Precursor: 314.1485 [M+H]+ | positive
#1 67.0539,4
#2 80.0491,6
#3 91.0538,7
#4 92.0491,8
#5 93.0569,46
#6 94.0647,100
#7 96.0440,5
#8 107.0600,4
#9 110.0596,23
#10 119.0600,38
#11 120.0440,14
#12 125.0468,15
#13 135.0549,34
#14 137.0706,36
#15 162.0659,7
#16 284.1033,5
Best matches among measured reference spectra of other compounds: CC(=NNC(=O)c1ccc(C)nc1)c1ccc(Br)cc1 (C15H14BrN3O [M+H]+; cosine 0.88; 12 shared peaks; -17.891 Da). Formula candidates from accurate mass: C12H19F4N3O2 (-0.4 ppm), C14H23ClF3NO (-2.6 ppm), C13H15N9O (+4.0 ppm), C17H19N3O3 (-4.5 ppm), C9H20FN5O6 (+4.7 ppm); 19 CHNOPSFCl formulas within 5 ppm. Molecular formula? C17H19N3O3. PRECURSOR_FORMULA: C17H20N3O3+. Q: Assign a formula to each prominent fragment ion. 137.0706 C7H9N2O+; 135.0549 C7H7N2O+; 119.0600 C7H7N2+; 94.0647 C6H8N+; 93.0569 C6H7N+. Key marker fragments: 91.0538 = benzyl/tropylium. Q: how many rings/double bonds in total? 10. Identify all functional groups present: amide; methoxy; benzene ring; pyridine. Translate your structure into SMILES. CCOc1ccc(C=NNC(=O)c2ccc(C)nc2)cc1OC. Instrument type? Orbitrap ID-X. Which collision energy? 60% (normalized).
